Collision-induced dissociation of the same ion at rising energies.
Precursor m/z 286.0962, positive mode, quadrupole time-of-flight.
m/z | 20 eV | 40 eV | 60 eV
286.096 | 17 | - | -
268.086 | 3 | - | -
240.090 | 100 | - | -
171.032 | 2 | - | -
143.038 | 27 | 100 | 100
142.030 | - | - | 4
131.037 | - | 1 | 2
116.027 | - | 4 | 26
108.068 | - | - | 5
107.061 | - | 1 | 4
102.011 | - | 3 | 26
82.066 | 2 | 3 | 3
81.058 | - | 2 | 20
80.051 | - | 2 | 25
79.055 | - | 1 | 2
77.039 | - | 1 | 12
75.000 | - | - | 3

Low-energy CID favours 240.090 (C11H15ClN3O+), whereas high-energy CID favours 143.038 (C6H8ClN2+).
1. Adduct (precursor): [M+H]+
2. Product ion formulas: 240.090 C11H15ClN3O+; 143.038 C6H8ClN2+; 81.058 C5H7N+; 80.051 C5H6N+
3. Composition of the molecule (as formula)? C12H16ClN3O3
4. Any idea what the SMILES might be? Cc1nn(CC(=O)NC2(C(=O)O)CCC2)c(C)c1Cl
